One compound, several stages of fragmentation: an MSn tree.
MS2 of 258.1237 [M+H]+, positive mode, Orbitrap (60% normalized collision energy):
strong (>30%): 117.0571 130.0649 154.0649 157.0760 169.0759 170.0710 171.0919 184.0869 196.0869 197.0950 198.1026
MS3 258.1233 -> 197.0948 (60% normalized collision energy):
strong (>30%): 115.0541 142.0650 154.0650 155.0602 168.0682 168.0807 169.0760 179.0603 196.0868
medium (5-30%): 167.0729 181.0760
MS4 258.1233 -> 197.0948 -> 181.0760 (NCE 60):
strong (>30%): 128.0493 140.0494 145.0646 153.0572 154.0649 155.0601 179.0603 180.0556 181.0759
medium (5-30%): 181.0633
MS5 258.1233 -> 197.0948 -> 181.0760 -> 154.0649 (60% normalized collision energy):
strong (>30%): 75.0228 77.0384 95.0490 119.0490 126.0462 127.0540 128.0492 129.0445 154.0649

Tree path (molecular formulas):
C14H16N3O2+ -(C2H5O2)-> C12H11N3+ -(H2N)-> C12H9N2+ -(CHN)-> C11H8N+
Formula: C14H15N3O2
Smiles: C1CC1c1cc(C(=O)O)c2c(C3CC3)nn(C)c2n1
